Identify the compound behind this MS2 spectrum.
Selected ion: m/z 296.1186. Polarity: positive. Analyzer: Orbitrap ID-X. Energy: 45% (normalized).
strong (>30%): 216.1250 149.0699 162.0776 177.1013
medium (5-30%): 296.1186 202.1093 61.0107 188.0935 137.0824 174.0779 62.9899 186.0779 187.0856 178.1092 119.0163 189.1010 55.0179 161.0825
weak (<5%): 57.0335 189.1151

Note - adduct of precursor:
[M+H]+
Write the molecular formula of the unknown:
C12H17N5O2S
Compound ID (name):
3-methanesulfonyl-1-{5-propyl-[1,2,4]triazolo[1,5-a]pyrimidin-7-yl}azetidine
Best-matching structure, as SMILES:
CCCc1cc(N2CC(S(C)(=O)=O)C2)n2ncnc2n1
